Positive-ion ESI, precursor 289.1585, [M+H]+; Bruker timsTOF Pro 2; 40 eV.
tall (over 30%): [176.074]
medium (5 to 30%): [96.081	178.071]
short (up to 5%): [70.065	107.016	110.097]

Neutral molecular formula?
C13H24N2O3S
Inferred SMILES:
CC(C(=O)N1CCCCC1)N1CCCS(=O)(=O)CC1
